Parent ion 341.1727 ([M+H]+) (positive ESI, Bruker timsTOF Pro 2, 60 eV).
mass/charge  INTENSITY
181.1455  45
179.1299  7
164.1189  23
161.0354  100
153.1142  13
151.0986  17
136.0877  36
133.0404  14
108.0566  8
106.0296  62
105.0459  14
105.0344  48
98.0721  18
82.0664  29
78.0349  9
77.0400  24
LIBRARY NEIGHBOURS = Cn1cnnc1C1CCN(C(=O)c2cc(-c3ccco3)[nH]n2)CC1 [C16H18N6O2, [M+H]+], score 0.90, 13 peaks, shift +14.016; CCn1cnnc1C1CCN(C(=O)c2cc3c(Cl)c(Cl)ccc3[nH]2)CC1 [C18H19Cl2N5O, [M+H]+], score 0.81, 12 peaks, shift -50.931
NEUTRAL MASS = 340.1648
FORMULA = C17H20N6O2
FRAGMENTS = 181.1455 C9H17N4+; 164.1189 C9H14N3+; 161.0354 C8H5N2O2+; 136.0877 C7H10N3+; 82.0664 C5H8N+
SMILES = C(C)n1cnnc1C1CCN(C(=O)c2cc(-c3ccco3)[nH]n2)CC1
NAME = 4-(4-ethyl-4H-1,2,4-triazol-3-yl)-1-[5-(furan-2-yl)-1H-pyrazole-3-carbonyl]piperidine
